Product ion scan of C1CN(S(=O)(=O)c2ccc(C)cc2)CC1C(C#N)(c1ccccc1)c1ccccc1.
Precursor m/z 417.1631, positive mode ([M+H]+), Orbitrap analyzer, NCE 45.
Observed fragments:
strong (>30%): 68.0490 [C4H6N+] 69.0568 [C4H7N+] 91.0538 [C7H7+] 109.0643 119.0599 155.0157 [C7H7O2S+] 167.0852 [C13H11+] 186.0546
medium (5-30%): 160.0749 192.0802 [C14H10N+]
